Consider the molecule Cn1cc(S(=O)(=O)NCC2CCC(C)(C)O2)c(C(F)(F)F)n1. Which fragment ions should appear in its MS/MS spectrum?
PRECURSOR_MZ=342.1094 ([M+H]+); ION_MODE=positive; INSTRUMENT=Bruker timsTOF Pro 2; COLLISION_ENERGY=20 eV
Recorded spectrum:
67.055 4 C5H7+
83.085 2 C6H11+
93.071 2
95.086 100 C7H11+
151.048 10 C5H6F3N2+
212.994 22 C5H4F3N2O2S+
222.015 10
242.021 84 C6H7F3N3O2S+
244.018 6
268.036 4 C8H9F3N3O2S+
324.100 6 C12H17F3N3O2S+
342.110 8 C12H19F3N3O3S+
